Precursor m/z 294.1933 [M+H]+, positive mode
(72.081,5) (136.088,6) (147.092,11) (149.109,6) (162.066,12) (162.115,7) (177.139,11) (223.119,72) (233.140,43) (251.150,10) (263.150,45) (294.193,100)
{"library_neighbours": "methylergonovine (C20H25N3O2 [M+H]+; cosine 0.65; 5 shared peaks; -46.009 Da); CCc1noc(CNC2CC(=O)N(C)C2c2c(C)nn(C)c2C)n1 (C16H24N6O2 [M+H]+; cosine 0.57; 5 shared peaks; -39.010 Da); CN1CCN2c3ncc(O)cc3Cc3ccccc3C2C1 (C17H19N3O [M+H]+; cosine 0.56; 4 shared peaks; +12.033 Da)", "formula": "C14H23N5O2", "fragments": "263.150 C13H19N4O2+, 233.140 C12H17N4O+, 223.119 C10H15N4O2+", "groups": "amide; alcohol; tertiary amine; piperazine", "smiles": "CC1CN(c2ccc(C(=O)NCCO)nn2)CC(C)N1C", "instrument": "Bruker timsTOF Pro 2", "collision_energy": "stepped 20/40/60 eV", "ccs": "175.3"}
